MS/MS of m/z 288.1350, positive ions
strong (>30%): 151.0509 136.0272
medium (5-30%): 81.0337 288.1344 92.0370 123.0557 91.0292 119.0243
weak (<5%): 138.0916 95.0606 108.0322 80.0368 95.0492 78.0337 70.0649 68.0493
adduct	[M+H]+
candidate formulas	C8H17N9OS (+0.2 ppm), C15H17N3O3 (+2.5 ppm), C14H22ClNO3 (-3.8 ppm), C11H21F3NO2P (+5.3 ppm); 27 CHNOPSFCl formulas within 10 ppm
formula	C15H17N3O3
precursor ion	C15H18N3O3+
fragments	151.0509 C7H7N2O2+; 136.0272 C6H4N2O2+; 123.0557 C6H7N2O+; 92.0370 C5H4N2+; 81.0337 C5H5O+
smiles	COc1ncccc1NC(=O)N(Cc1ccco1)C1CC1
instrument	Bruker timsTOF Pro 2
collision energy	stepped 20/40/60 eV
ccs	169.1
